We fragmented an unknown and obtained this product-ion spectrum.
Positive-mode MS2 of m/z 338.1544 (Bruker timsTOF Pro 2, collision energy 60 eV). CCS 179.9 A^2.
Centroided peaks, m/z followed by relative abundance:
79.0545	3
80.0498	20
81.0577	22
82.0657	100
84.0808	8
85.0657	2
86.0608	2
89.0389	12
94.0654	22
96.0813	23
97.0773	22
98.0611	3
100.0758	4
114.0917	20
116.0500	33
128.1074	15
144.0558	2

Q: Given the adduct [M+H]+, what is the neutral mass? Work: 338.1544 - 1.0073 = 337.1471 Da.
Taking C16H23N3O3S from the 46 candidates at 10 ppm (+3.3 ppm error, RDBE 7).
Going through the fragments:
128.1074 C7H14NO+, loss of C9H10N2O2S
116.0500 C8H6N+, loss of C8H18N2O3S
114.0917 C6H12NO+, loss of C10H12N2O2S
97.0773 C5H9N2+, loss of C11H15NO3S
96.0813 C6H10N+, loss of C10H14N2O3S
94.0654 C6H8N+, loss of C10H16N2O3S
82.0657 C5H8N+, loss of C11H16N2O3S
81.0577 C5H7N+, loss of C11H17N2O3S
80.0498 C5H6N+, loss of C11H18N2O3S
Candidate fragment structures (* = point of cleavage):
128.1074 *CC1CC(OC)CN1C
116.0500 *c1ccc(C#N)c(C)c1
114.0917 *C1CC(OC)CN1C
96.0813 *CC1CC(*)CN1C
Here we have 4-cyano-N-{[(2S,4S)-4-methoxy-1-methylpyrrolidin-2-yl]methyl}-N,3-dimethylbenzene-1-sulfonamide, C16H23N3O3S, whose SMILES is COC1CC(CN(C)S(=O)(=O)c2ccc(C#N)c(C)c2)N(C)C1.
